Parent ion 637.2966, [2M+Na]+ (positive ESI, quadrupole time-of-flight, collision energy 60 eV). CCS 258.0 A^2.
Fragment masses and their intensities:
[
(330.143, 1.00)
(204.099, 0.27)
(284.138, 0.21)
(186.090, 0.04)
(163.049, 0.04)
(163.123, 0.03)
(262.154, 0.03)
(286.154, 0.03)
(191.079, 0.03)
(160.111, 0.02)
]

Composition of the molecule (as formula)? C15H21N3O4
Annotated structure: Cc1cc(NC(=O)CN2C(C(=O)O)CC3CCCCC32)no1
